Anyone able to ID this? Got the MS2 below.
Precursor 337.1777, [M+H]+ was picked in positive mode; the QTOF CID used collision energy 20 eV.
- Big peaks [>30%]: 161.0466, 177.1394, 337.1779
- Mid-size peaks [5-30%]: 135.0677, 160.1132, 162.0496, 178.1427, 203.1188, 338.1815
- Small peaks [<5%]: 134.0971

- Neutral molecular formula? C18H20N6O
- Proposed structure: c1ccn2nc(NC(=O)NC3CCN(C)C3c3ccccc3)nc2c1
- Compound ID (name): 3-(1-methyl-2-phenylpyrrolidin-3-yl)-1-{[1,2,4]triazolo[1,5-a]pyridin-2-yl}urea
